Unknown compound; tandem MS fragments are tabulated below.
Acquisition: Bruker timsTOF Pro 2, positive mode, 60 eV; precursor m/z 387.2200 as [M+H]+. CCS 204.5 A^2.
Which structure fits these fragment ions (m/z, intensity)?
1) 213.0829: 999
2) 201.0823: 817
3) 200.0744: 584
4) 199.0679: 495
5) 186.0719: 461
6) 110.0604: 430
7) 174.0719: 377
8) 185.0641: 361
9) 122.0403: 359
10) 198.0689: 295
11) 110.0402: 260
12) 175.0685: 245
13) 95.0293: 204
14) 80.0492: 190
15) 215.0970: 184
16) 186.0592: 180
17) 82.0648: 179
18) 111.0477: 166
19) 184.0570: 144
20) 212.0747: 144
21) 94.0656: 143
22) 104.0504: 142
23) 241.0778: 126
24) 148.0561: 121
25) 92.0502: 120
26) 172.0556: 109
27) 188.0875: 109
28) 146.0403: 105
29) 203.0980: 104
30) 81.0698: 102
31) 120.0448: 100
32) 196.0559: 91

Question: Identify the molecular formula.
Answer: C21H27FN4O2
Question: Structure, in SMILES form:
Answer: CC(C)CCC(=O)NCC1CC(=O)N(C)C1c1cnn(-c2ccc(F)cc2)c1
